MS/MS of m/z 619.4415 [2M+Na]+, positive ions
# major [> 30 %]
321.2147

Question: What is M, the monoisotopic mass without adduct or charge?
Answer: 298.2256
Question: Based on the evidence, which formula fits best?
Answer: C16H30N2O3
Question: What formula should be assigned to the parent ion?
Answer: C32H60N4NaO6+
Question: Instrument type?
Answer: Bruker timsTOF Pro 2
Question: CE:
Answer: 60 eV
Question: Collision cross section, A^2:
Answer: 254.7
